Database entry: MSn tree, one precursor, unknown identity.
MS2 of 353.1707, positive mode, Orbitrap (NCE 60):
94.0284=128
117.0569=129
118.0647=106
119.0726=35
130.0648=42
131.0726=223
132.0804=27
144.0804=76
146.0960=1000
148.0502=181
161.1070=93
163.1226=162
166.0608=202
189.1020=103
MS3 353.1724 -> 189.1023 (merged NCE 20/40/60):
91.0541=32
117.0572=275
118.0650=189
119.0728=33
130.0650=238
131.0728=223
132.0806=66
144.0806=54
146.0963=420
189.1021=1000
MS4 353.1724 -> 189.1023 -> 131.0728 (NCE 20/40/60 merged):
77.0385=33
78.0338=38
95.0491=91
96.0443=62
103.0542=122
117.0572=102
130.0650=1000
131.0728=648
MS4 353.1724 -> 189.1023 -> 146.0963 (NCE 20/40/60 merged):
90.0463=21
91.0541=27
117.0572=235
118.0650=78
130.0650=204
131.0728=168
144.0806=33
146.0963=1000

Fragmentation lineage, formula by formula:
C18H21N6O2+ -(C7H8N4O)-> C11H13N2O+ -(C2H4NO)-> C9H9N+
C18H21N6O2+ -(C7H8N4O)-> C11H13N2O+ -(CHNO)-> C10H12N+
adduct	[M+H]+
formula	C18H20N6O2
smiles	O=C(NCc1nc(-c2ccco2)n[nH]1)N1CCC(c2ccccn2)CC1
